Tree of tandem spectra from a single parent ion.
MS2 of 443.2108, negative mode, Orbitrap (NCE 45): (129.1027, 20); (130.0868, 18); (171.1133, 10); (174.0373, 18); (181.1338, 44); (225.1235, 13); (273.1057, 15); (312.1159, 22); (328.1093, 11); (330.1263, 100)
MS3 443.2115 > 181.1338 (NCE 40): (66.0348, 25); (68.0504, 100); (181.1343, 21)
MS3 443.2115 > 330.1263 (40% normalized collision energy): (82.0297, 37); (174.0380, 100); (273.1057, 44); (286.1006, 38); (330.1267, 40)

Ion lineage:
C23H31N4O3S- -(C13H14N2O2S)-> C10H17N2O-
ADDUCT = [M-H]-
FORMULA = C23H32N4O3S
SMILES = C(=O)(C(N)C(C)(C)C)N1CC(O)CC1C(=O)NC(C)c1ccc(-c2scnc2C)cc1
NAME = E3 ligase Ligand 1A
